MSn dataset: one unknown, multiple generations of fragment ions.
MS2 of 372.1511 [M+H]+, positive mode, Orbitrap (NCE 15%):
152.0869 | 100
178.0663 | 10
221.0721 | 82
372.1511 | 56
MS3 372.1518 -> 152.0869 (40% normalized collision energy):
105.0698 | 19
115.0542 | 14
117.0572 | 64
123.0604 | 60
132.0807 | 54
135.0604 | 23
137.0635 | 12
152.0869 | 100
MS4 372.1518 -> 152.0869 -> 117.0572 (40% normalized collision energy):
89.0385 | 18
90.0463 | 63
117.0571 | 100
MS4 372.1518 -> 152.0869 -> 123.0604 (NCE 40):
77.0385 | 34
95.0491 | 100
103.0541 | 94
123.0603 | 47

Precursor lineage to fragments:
C20H20F2N3O2+ -(C11H9FN2O2)-> C9H11FN+ -(CH4F)-> C8H7N+
C20H20F2N3O2+ -(C11H9FN2O2)-> C9H11FN+ -(CH3N)-> C8H8F+
Question: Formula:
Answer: C20H19F2N3O2
Question: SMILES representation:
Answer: c1cc(F)cc2c1CN(C(=O)NC1CCN(c3ccccc3F)C1=O)CC2
Question: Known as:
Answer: 6-fluoro-N-[1-(2-fluorophenyl)-2-oxopyrrolidin-3-yl]-1,2,3,4-tetrahydroisoquinoline-2-carboxamide
